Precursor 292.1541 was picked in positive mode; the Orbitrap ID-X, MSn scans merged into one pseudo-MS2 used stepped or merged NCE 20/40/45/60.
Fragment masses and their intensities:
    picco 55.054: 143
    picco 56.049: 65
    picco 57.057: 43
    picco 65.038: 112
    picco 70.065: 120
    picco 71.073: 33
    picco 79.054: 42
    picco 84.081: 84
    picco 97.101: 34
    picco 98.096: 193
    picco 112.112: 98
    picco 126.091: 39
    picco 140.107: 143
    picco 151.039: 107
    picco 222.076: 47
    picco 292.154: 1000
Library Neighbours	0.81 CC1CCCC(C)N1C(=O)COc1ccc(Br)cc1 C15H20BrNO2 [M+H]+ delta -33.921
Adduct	[M+H]+
Candidate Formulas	C16H21NO4 (-0.8 ppm), C11H21F4NO3 (+3.7 ppm), C9H18FN7O3 (+4.5 ppm); 10 CHNOPSFCl formulas within 5 ppm
Formula	C16H21NO4
Diagnostic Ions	84.081 = tetrahydropyridinium (piperidine type)
Smiles	CC1CCCC(C)N1C(=O)COc1ccc(C(=O)O)cc1
